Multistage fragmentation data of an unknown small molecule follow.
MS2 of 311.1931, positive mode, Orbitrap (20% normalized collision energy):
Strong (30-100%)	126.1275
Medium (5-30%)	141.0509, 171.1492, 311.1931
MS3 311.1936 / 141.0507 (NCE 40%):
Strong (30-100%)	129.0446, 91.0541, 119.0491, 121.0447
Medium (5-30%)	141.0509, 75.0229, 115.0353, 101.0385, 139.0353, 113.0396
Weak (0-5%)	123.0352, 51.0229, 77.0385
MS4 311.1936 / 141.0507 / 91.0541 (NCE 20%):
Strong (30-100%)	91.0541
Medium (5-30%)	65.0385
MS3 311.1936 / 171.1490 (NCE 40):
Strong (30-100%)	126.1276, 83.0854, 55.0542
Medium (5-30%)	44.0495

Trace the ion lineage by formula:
C17H25F2N2O+, minus C9H18N2O gives C8H7F2+, minus CF2 gives C7H7+
C17H25F2N2O+, minus C8H6F2 gives C9H19N2O+
{"adduct": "[M+H]+", "formula": "C17H24F2N2O", "smiles": "N(C(=O)C(N)CC1CCCCC1)C(C)c1ccc(F)c(F)c1", "name": "2-amino-3-cyclohexyl-N-[1-(3,4-difluorophenyl)ethyl]propanamide"}
